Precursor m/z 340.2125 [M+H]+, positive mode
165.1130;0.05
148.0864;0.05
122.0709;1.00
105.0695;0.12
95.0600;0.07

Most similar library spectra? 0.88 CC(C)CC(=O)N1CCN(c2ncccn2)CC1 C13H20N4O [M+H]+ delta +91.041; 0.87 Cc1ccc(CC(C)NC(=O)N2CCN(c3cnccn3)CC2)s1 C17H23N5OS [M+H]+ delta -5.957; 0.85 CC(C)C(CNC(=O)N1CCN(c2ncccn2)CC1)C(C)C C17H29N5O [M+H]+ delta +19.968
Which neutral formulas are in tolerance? C19H33NS2 (-0.6 ppm), C15H30FNO6 (-1.5 ppm), C18H29NO5 (+1.9 ppm), C19H25N5O (-2.0 ppm); 11 CHNOPSFCl formulas within 5 ppm
Which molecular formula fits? C19H25N5O
Fragment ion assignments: 122.0709 C6H8N3+; 105.0695 C8H9+; 95.0600 C5H7N2+
Suggested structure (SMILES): c1ccc(CC(C)NC(=O)N2CCN(c3cnccn3)CC2)c(C)c1
Which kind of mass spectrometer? Orbitrap ID-X
Which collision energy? NCE 60
